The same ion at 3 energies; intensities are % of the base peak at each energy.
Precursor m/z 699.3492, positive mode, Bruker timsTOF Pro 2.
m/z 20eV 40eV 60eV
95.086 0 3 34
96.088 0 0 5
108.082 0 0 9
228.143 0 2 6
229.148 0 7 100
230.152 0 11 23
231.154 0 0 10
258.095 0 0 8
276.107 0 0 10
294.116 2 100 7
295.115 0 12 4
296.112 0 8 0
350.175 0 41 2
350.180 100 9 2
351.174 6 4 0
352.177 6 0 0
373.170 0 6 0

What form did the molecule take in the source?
[2M+H]+
Dominant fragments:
350.180 C19H28NO3S+; 294.116 C15H20NO3S+; 95.086 C7H11+
What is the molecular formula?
C19H27NO3S
SMILES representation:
CC(C)(C)S(=O)(=O)Cc1cccc(NC(=O)CC2=CCCCC2)c1
